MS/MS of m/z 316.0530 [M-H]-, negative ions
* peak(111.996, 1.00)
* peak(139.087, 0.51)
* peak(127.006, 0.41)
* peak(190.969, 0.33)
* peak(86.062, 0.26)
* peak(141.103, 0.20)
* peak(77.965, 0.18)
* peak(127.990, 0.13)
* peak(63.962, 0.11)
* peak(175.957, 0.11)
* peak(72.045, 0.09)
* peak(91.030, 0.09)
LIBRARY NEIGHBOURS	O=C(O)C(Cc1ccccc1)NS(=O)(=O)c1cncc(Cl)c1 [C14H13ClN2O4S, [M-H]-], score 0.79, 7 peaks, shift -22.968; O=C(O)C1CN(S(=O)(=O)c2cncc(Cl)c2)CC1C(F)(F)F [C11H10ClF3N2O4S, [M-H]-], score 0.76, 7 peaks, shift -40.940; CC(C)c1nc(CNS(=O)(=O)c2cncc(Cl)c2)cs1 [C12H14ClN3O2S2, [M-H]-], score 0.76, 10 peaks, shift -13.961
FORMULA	C12H16ClN3O3S
NAME	5-chloro-N-(1-propanoylpyrrolidin-3-yl)pyridine-3-sulfonamide
SMILES	CCC(=O)N1CCC(NS(=O)(=O)c2cncc(Cl)c2)C1
INSTRUMENT	Bruker timsTOF Pro 2
COLLISION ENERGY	60 eV
CCS	171.8
